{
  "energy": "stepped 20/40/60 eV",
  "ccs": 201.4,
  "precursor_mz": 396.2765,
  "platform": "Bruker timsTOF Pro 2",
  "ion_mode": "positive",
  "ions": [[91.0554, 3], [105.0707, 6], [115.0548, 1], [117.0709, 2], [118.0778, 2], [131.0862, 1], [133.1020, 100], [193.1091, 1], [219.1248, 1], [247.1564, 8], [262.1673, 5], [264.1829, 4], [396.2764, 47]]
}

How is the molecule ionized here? [M+H]+. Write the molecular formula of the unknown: C23H33N5O. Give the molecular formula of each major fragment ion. 264.1829 C13H22N5O+, 262.1673 C13H20N5O+, 247.1564 C13H19N4O+, 133.1020 C10H13+, 105.0707 C8H9+. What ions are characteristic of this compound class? 91.0554 = benzyl/tropylium. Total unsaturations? 10. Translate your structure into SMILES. Cc1cc(C)c(CNC2CCCN(c3cc(N4CCOCC4)ncn3)C2)c(C)c1.
